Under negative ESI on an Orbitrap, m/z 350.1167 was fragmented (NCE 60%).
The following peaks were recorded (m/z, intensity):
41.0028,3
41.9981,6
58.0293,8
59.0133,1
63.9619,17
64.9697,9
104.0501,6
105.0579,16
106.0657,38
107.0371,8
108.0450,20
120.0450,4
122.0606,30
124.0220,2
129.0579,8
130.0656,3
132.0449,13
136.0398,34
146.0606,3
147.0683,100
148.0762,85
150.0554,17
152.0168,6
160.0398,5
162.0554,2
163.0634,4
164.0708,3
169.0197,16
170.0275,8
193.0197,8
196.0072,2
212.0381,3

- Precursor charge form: [M-H]-
- Give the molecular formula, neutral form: C16H21N3O4S
- Can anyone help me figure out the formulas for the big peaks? 148.0762 C9H10NO-; 147.0683 C9H9NO-; 122.0606 C7H8NO-; 108.0450 C6H6NO-; 106.0657 C7H8N-
- Assigned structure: CC(=O)Nc1cc(S(=O)(=O)N2CCN(C3CC3)C(=O)C2)ccc1C
